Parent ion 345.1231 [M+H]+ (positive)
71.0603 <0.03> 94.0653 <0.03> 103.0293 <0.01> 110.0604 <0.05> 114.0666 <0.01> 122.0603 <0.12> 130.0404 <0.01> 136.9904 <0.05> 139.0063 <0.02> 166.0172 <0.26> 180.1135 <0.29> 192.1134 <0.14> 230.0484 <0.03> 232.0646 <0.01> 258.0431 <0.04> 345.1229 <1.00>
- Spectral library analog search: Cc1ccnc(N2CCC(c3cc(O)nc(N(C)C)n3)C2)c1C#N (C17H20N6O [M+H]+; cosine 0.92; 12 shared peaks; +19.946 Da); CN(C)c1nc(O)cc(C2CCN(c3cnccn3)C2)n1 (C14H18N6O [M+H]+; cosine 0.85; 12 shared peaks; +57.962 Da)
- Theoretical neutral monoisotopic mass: 344.1152
- Which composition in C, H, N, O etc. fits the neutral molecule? C16H17ClN6O
- What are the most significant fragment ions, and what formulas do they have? 258.0431 C13H9ClN3O+; 192.1134 C10H14N3O+; 180.1135 C9H14N3O+; 166.0172 C7H5ClN3+; 136.9904 C6H2ClN2+
- Please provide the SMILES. CN(C)c1nc(O)cc(C2CCN(c3nccc(C#N)c3Cl)C2)n1
- Which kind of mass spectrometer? Bruker timsTOF Pro 2
- Energy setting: stepped 20/40/60 eV
- Collision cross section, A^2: 179.0
